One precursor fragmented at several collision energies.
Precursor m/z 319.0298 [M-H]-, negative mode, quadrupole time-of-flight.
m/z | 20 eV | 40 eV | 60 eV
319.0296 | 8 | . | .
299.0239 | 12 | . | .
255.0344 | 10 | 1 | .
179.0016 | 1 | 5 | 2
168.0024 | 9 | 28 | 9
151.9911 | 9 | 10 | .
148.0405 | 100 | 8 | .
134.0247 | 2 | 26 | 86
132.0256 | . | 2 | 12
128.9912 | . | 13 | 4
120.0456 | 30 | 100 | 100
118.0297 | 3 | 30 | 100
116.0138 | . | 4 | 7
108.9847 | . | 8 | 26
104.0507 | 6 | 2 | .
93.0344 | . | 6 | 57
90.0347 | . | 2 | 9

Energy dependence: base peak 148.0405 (C8H6NO2-) at low CE -> 120.0456 (C7H6NO-) at high CE.
1. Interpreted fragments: 299.0239 C15H8ClN2O3-; 168.0024 C8H4ClFN-; 151.9911 C7H3ClNO-; 148.0405 C8H6NO2-; 134.0247 C7H4NO2-; 132.0256 C8H3FN-; 128.9912 C6H3ClF-; 120.0456 C7H6NO-
2. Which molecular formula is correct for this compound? C15H10ClFN2O3
3. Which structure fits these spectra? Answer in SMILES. O=C(Cn1c(=O)oc2ccccc21)Nc1ccc(Cl)cc1F
4. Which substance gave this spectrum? N-(4-chloro-2-fluorophenyl)-2-(2-oxo-2,3-dihydro-1,3-benzoxazol-3-yl)acetamide
